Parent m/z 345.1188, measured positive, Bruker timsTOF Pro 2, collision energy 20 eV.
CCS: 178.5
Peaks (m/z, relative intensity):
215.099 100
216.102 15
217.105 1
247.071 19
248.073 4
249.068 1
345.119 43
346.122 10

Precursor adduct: [M+H]+
Precursor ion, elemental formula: C17H18FN4OS+
Fragment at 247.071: C13H12FN2S+
Assigned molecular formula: C17H17FN4OS
Give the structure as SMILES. S(Cc1nnc(C)o1)Cc1nn(-c2ccc(F)cc2)c2c1CCC2
